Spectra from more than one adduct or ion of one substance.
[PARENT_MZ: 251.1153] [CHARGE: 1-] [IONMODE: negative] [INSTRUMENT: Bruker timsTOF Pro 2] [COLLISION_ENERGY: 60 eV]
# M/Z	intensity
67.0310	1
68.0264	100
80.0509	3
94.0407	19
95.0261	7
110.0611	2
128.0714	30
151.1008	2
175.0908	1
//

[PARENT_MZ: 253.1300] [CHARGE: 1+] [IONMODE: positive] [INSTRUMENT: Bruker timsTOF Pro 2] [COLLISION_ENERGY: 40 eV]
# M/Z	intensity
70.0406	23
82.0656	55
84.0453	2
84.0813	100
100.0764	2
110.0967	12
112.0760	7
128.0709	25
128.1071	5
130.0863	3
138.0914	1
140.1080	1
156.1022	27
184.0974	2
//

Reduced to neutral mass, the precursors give 252.1226 from 251.1153 as [M-H]-, 252.1227 from 253.1300 as [M+H]+.
Which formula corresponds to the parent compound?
C11H16N4O3
Assign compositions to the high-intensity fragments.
from the [M+H]+ precursor, 156.1022 C8H14NO2+, 128.0709 C6H10NO2+, 84.0813 C5H10N+, 82.0656 C5H8N+, 70.0406 C2H4N3+
Predicted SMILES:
CC(C(=O)N1CCCCC1C(=O)O)n1cncn1
